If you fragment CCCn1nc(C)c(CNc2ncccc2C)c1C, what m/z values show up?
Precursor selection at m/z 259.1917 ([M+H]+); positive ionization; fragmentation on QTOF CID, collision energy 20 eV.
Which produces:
30-100%: m/z 151.124 / 139.123
5-30%: m/z 259.192 / 121.076
0-5%: m/z 119.050 / 109.077 / 97.076
Ion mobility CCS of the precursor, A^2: 161.4
